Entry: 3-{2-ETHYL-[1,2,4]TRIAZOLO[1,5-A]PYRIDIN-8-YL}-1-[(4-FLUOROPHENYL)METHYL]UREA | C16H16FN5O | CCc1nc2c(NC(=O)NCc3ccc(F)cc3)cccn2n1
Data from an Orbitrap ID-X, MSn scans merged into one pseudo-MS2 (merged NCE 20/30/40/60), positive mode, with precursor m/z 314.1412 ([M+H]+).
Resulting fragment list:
[189.077,999] <C9H9N4O+>; [109.045,515] <C7H6F+>; [314.141,393] <C16H17FN5O+>; [163.098,364] <C8H11N4+>; [83.029,227]; [174.054,178] <C8H6N4O+>; [161.046,152] <C7H5N4O+>; [119.048,116] <C6H5N3+>; [57.013,106]; [81.045,91]; [137.034,83]; [92.037,66]
